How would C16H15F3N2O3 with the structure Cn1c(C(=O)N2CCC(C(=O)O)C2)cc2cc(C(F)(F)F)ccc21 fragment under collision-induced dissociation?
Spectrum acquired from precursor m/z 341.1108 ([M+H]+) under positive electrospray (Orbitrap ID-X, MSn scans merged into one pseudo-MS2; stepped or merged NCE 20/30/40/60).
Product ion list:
strong (>30%): 157.026 226.048 [C11H7F3NO+]
medium (5-30%): 70.065 [C4H8N+] 87.023 107.029 137.020 142.050 [C6H8NO3+] 165.026 198.053 [C10H7F3N+]
weak (<5%): 98.060 [C5H8NO+] 341.110 [C16H16F3N2O3+]
